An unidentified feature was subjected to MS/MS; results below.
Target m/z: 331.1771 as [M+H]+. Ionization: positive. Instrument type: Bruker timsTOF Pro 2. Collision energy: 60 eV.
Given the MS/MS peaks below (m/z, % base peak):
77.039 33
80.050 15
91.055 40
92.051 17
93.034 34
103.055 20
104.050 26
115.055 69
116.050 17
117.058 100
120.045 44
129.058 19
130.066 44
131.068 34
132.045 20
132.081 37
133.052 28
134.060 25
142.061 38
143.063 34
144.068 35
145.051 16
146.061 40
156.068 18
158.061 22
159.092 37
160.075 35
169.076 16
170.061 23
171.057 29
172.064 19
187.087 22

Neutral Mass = 330.1692
Precursor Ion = C17H23N4O3+
Fragments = 159.092 C10H11N2+, 144.068 C9H8N2+, 120.045 C7H6NO+, 93.034 C6H5O+, 91.055 C7H7+
Diagnostic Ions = 77.039 = phenyl
Formula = C17H22N4O3
Rdbe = 9
Groups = amide, methoxy, tertiary amine, benzene ring, pyrrolidine, pyrazole
Smiles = COc1ccccc1-n1nccc1CN1CC(OC)CC1C(N)=O
